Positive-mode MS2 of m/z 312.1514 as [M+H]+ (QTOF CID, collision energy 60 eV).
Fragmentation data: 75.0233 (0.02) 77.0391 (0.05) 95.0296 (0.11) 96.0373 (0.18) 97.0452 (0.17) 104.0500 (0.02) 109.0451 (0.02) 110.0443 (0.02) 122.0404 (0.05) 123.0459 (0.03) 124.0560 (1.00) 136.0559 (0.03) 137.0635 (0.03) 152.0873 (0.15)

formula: C18H18FN3O
smiles: c1ccc(C)c(-c2nnc(CN(CC)c3ccc(F)cc3)o2)c1
